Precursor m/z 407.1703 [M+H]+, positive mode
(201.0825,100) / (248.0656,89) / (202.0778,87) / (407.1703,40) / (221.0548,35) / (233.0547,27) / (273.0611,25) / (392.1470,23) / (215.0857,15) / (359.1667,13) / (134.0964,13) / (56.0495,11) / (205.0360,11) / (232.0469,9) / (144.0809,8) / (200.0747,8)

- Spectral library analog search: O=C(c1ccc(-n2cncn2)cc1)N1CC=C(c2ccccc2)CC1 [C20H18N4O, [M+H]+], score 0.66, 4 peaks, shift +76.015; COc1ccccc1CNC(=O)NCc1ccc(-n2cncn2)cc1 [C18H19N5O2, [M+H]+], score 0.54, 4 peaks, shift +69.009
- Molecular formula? C23H23FN4S
- In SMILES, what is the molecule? CCc1cc(Nc2nc(-c3ccc(-n4cnc(C)c4)c(F)c3)cs2)c(C)cc1C
- Instrument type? Orbitrap ID-X
- Collision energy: 60% (normalized)
